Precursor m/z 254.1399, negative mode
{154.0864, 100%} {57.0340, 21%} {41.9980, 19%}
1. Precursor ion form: [M-H]-
2. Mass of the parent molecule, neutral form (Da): 255.1471
3. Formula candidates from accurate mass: C13H21NO4 (+0.5 ppm), C11H23F2NOS (+1.3 ppm), C10H22FNO5 (-4.0 ppm); 6 CHNOPSFCl formulas within 5 ppm
4. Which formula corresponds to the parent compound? C13H21NO4
5. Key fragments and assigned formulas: 57.0340 C3H5O-; 41.9980 CNO-
6. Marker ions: 41.9980 = cyanate
7. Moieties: carboxylic acid, carbamate, piperidine
8. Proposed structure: CC(C)(C)OC(=O)N1CCC2(CC1)CC2C(=O)O
9. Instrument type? Orbitrap ID-X
10. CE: NCE 60
